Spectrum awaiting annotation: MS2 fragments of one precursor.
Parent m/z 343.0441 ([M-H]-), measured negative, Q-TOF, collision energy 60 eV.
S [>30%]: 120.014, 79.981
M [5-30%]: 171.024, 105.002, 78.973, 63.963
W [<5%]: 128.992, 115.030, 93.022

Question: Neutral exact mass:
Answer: 344.0510
Question: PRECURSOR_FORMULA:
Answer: C13H13ClFN4O2S-
Question: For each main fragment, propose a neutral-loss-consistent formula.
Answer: 120.014 C3H6NO2S-, 105.002 C3H5O2S-, 79.981 H2NO2S-, 78.973 HNO2S-, 63.963 O2S-
Question: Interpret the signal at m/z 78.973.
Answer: HNO2S-
Question: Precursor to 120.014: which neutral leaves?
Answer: C10H7ClFN3
Question: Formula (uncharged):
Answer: C13H14ClFN4O2S
Question: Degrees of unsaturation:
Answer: 8
Question: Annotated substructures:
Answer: sulfonamide; benzene ring; aryl fluoride; aryl chloride
Question: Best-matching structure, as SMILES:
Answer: C1CC1S(=O)(=O)NCc1cn(Cc2cccc(Cl)c2F)nn1
Question: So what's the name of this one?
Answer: N-({1-[(3-chloro-2-fluorophenyl)methyl]-1H-1,2,3-triazol-4-yl}methyl)cyclopropanesulfonamide
